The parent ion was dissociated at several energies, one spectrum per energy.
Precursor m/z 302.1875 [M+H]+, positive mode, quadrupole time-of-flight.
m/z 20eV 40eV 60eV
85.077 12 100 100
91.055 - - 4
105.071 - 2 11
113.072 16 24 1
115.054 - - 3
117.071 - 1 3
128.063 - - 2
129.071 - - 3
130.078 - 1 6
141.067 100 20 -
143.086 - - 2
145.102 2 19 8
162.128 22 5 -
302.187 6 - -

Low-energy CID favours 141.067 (C6H9N2O2+), whereas high-energy CID favours 85.077 (C4H9N2+).
Dominant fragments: 162.128 C11H16N+; 145.102 C11H13+; 141.067 C6H9N2O2+; 113.072 C5H9N2O+; 105.071 C8H9+; 85.077 C4H9N2+. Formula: C17H23N3O2. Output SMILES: c1ccc(C)c(C2CCCN2C(=O)CN2CCNCC2=O)c1.
